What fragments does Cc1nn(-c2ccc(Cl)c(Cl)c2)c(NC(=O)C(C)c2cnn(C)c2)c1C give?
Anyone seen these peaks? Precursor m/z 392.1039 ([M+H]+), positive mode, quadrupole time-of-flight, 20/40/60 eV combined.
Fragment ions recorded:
109.077|34 <C6H9N2+>, 179.038|6,
180.046|9, 188.004|3,
197.988|5, 199.990|3,
200.998|3, 256.041|62 <C11H12Cl2N3+>,
282.021|2 <C12H10Cl2N3O+>, 392.105|100 <C18H20Cl2N5O+>
